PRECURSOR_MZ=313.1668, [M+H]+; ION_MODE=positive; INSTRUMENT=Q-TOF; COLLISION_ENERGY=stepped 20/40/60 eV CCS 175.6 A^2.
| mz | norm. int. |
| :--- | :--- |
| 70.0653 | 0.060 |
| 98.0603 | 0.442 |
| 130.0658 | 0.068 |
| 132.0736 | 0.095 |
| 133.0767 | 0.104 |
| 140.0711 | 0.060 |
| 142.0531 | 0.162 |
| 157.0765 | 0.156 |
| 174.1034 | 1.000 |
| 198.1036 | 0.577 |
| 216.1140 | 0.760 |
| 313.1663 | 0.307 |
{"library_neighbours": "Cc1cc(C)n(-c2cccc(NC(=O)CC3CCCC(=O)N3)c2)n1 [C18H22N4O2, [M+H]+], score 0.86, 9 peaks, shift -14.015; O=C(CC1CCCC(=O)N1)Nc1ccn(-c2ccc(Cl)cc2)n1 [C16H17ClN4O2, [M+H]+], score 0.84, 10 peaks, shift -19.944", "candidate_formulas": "C17H20N4O2 (+2.9 ppm), C13H28O6S (-3.6 ppm), C12H26FN2O4P (-6.1 ppm); 31 CHNOPSFCl formulas within 10 ppm", "formula": "C17H20N4O2", "fragments": "216.1140 C12H14N3O+; 198.1036 C12H12N3+; 174.1034 C10H12N3+; 157.0765 C10H9N2+; 142.0531 C9H6N2+; 140.0711 C7H10NO2+; 98.0603 C5H8NO+; 70.0653 C4H8N+", "name": "N-[1-(4-methylphenyl)-1H-pyrazol-3-yl]-2-(6-oxopiperidin-2-yl)acetamide", "smiles": "Cc1ccc(-n2ccc(NC(=O)CC3CCCC(=O)N3)n2)cc1"}
